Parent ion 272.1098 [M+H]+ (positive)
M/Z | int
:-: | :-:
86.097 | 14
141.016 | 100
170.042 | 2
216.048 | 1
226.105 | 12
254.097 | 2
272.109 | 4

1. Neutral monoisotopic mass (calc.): 271.1020
2. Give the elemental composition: C13H15F2NO3
3. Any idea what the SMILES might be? CC(C)CN(CC(=O)O)C(=O)c1cc(F)ccc1F
4. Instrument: Bruker timsTOF Pro 2
5. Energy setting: 20 eV
6. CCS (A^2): 155.0
